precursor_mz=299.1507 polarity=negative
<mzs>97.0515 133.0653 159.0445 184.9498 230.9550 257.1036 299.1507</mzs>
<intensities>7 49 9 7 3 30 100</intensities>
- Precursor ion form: [M-H]-
- Formulas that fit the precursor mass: C16H28OS2 (-0.6 ppm), C11H21ClN8 (+0.7 ppm), C16H20N4O2 (-2.2 ppm), C8H22ClFN8O (-3.1 ppm); 13 CHNOPSFCl formulas within 5 ppm
- Chemical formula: C16H20N4O2
- Product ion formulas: 257.1036 C13H13N4O2-; 159.0445 C10H7O2-; 133.0653 C9H9O-; 97.0515 C3H5N4-
- What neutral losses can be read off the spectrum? C3H6 (propene) to 257.1036
- Record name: N-{[4-(propan-2-yl)-4H-1,2,4-triazol-3-yl]methyl}-3,4-dihydro-2H-1-benzopyran-4-carboxamide
- Resolved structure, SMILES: CC(C)n1cnnc1CNC(=O)C1CCOc2ccccc21
- Instrument: Orbitrap ID-X
- Which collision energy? NCE 20%
